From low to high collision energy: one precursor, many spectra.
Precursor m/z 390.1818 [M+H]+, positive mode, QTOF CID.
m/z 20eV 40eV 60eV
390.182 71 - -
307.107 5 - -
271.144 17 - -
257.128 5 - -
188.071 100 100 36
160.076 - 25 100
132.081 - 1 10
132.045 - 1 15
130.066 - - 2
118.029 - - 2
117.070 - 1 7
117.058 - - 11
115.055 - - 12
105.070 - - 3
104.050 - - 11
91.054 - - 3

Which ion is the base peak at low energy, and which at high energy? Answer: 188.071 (C11H10NO2+) and 160.076 (C10H10NO+), respectively.
1. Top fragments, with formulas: 271.144 C16H19N2O2+, 188.071 C11H10NO2+, 160.076 C10H10NO+, 132.081 C9H10N+, 132.045 C8H6NO+, 117.058 C8H7N+, 115.055 C9H7+, 104.050 C7H6N+
2. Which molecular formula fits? C23H23N3O3
3. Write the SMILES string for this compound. O=C1CCCN1c1cccc(C(=O)N2CCCCC2c2nc3ccccc3o2)c1
